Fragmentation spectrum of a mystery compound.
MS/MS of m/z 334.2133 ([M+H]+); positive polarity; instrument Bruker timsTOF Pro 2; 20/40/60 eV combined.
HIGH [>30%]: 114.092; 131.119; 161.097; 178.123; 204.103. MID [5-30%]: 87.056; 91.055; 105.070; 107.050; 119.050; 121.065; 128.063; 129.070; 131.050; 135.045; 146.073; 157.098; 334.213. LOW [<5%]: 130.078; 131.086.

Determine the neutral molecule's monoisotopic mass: 333.2052
Which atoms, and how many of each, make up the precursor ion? C18H28N3O3+
Main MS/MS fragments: 204.103 C12H14NO2+; 178.123 C11H16NO+; 161.097 C11H13O+; 131.119 C6H15N2O+; 121.065 C8H9O+; 114.092 C6H12NO+; 91.055 C7H7+; 87.056 C3H7N2O+
Suggest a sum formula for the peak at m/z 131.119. C6H15N2O+
Loss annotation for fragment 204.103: C6H14N2O
What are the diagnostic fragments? 91.055 = benzyl/tropylium
From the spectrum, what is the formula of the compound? C18H27N3O3
Q: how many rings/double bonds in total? 7
Substructures: amide; methoxy; urea; benzene ring; pyrrolidine
Top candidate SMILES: COc1ccc(C2CCCN2C(=O)NCCNC(=O)C(C)C)cc1
